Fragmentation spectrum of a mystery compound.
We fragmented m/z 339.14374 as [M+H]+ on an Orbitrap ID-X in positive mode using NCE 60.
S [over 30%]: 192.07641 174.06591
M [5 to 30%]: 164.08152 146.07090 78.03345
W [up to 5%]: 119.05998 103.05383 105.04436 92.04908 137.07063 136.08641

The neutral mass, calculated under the [M+H]+ assumption, is 339.14374 - 1.0073 = 338.1365 Da.
Candidates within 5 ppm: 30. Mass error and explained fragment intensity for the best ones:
C11H15FN10O2 +0.3 ppm, 100%
C12H19N8O2P -1.2 ppm, 100%
C13H19ClN8O -1.7 ppm, 100%
C18H18N4O3 -4.2 ppm, 100%
C9H20FN8O3P -4.5 ppm, 97%
Result: C18H18N4O3 (-4.2 ppm, RDBE 12). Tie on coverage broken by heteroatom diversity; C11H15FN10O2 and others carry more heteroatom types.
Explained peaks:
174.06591 C9H8N3O+, loss of C9H11NO2
146.07090 C8H8N3+, loss of C10H11NO3
103.05383 C8H7+, loss of C10H12N4O3
The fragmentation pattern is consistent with Cc1cc(C)n2ncc(C(=O)NCC(C(=O)O)c3ccccc3)c2n1, formula C18H18N4O3.
